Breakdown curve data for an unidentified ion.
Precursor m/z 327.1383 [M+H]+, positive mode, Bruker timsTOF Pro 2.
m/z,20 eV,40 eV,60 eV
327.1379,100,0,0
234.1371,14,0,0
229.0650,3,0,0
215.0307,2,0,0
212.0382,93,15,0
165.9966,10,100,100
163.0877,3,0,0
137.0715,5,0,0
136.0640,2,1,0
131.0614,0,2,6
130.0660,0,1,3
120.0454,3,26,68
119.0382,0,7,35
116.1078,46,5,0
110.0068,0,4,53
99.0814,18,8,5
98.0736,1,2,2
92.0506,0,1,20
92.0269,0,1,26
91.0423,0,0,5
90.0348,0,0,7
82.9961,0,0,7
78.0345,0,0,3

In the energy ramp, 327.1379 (C15H23N2O4S+) starts as the base peak and 165.9966 (C7H4NO2S+) ends as it.
Formula: C15H22N2O4S
Propose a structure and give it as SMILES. CCS(=O)(=O)Nc1ccccc1C(=O)NC(C)C1CCCO1
